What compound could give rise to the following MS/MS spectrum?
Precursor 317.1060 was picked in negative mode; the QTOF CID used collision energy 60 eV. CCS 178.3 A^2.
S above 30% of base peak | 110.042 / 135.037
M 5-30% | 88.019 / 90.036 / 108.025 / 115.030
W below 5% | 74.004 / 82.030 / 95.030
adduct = [M-H]-
formula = C15H15FN4O3
rdbe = 10
groups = carboxylic acid; amide; benzene ring; aryl fluoride
name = 3-[2-(4-fluorophenyl)-2H-1,2,3-triazole-4-amido]cyclopentane-1-carboxylic acid
smiles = c1(F)ccc(-n2ncc(C(=O)NC3CCC(C(=O)O)C3)n2)cc1
